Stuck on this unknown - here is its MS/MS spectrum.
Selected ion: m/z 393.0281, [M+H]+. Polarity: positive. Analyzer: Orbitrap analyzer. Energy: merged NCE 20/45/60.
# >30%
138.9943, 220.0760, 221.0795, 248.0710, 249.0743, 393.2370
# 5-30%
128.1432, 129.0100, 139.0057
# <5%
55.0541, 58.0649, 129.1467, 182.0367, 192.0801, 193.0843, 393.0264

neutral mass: 392.0209
fragments: 138.9943 C7H4ClO+
formula: C15H12ClF3N2O3S
class: Benzoic acids and derivatives
groups: amide; sulfone; benzene ring; pyridine; trifluoromethyl; aryl chloride
smiles: O=C(NCCS(=O)(=O)c1ccc(C(F)(F)F)cn1)c1ccc(Cl)cc1
